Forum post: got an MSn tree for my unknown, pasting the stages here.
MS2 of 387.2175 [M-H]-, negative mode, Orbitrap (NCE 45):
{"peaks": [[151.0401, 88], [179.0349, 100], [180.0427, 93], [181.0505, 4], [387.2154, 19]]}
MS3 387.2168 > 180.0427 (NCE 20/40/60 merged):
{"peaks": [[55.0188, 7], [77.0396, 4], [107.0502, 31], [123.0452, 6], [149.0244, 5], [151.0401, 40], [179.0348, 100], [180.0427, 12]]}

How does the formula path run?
C23H31O5- -(C14H23O)-> C9H8O4-
{"formula": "C23H32O5", "class": "Organooxygen compounds / Carbonyl compounds", "smiles": "CC1CCC2C(=CCC(O)C2(C)C)C1(C)Cc1c(O)cc(CO)c(C=O)c1O", "name": "Myrothecisin D"}
